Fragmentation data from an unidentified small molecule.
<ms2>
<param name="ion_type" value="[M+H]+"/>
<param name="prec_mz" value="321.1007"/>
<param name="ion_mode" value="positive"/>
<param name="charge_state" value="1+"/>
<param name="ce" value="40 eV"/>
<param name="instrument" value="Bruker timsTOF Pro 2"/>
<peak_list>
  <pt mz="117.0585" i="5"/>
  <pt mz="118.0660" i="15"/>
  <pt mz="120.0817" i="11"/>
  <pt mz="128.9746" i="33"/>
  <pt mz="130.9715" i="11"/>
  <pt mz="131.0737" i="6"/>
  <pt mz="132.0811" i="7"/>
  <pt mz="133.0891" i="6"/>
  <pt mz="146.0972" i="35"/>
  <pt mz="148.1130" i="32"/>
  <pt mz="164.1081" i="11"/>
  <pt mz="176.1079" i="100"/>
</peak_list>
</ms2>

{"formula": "C16H17ClN2O3", "smiles": "O=C(NCc1ccccc1N1CCOCC1)c1ccc(Cl)o1"}
